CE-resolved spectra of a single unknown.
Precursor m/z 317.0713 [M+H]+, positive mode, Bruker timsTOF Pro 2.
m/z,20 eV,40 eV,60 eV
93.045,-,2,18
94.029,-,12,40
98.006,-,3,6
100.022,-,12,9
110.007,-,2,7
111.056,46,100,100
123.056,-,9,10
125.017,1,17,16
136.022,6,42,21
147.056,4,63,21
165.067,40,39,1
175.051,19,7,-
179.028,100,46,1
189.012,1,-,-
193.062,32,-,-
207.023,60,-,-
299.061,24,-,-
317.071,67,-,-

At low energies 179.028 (C8H7N2OS+) dominates the spectrum; 111.056 (C5H7N2O+) does so at high energies.
Label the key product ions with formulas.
299.061 C14H11N4O2S+; 207.023 C9H7N2O2S+; 179.028 C8H7N2OS+; 165.067 C8H9N2O2+; 147.056 C8H7N2O+; 125.017 C5H5N2S+; 111.056 C5H7N2O+; 94.029 C5H4NO+
What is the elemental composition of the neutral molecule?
C14H12N4O3S
Identify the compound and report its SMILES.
O=C(CCc1nc(-c2ccsc2)no1)Nc1ncccc1O
